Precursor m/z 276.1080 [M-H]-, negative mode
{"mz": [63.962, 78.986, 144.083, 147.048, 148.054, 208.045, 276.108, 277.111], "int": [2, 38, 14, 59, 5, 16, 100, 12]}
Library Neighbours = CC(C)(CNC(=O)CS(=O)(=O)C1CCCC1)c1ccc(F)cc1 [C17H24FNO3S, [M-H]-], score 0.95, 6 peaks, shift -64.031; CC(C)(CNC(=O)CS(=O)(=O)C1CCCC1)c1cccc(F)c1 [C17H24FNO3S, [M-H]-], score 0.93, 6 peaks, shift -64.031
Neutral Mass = 277.1148
Formula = C12H20FNO3S
Precursor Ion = C12H19FNO3S-
Fragments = 208.045 C7H11FNO3S-, 147.048 C6H11O2S-, 144.083 C7H11FNO-, 78.986 CH3O2S-
Smiles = O=C(CS(=O)(=O)C1CCCC1)NC1CC(CF)C1
Instrument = Bruker timsTOF Pro 2
Collision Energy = 20 eV
Ccs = 165.7
